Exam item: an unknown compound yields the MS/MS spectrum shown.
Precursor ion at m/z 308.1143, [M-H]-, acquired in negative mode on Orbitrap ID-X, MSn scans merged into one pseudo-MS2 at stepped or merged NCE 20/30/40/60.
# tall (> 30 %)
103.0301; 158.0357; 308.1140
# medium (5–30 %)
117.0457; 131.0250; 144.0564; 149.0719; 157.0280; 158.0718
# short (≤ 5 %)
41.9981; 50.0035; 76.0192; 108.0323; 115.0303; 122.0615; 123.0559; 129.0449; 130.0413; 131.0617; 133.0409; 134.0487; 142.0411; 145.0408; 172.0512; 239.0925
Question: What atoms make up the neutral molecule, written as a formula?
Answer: C16H15N5O2
Question: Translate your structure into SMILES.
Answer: COc1cc(N2CCN(c3ccc(C#N)cn3)CC2=O)ccn1
